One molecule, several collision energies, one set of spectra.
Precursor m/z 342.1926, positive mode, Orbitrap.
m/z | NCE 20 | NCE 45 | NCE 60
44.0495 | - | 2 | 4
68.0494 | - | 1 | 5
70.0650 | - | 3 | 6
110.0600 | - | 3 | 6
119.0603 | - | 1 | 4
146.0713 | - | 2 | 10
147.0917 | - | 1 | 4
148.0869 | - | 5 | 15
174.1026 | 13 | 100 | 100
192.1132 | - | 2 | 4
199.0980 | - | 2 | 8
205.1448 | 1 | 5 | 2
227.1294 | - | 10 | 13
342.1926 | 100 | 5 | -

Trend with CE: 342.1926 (C18H24N5O2+) dominant early, 174.1026 (C10H12N3+) dominant late.
- Adduct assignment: [M+H]+
- Determine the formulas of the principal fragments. 227.1294 C13H15N4+; 174.1026 C10H12N3+; 148.0869 C8H10N3+
- Neutral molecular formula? C18H23N5O2
- Resolved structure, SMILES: Cc1noc(C)c1CC(=O)N(C)C1CN(c2cc3c(nn2)CCC3)C1
